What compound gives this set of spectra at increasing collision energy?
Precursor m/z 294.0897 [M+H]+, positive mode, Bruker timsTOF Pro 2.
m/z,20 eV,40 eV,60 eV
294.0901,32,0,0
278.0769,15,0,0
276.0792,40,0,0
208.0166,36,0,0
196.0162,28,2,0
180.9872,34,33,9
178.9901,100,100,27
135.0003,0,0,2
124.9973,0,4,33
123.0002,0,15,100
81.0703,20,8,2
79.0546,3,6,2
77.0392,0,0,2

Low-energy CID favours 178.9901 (C9H4ClO2+), whereas high-energy CID favours 123.0002 (C7H4Cl+).
- Write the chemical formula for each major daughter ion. 276.0792 C15H15ClNO2+, 208.0166 C10H7ClNO2+, 196.0162 C9H7ClNO2+, 178.9901 C9H4ClO2+, 123.0002 C7H4Cl+, 81.0703 C6H9+
- Elemental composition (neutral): C15H16ClNO3
- Annotated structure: O=C(NCC(CO)C1CC1)c1oc2ccccc2c1Cl
